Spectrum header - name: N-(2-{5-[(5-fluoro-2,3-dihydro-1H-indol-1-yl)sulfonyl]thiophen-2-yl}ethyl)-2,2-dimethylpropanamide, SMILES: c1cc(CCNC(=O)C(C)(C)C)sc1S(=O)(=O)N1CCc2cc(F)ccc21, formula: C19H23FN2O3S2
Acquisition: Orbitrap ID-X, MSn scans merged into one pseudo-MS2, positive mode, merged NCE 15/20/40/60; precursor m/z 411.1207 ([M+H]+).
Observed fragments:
57.0134 [73]
57.0698 [153]
63.0228 [31]
83.0291 [168]
109.0447 [753]
135.0478 [53]
136.0556 [1000]
137.0634 [1000]
156.9775 [83]
210.0948 [89]
240.0513 [30]
276.0728 [106]
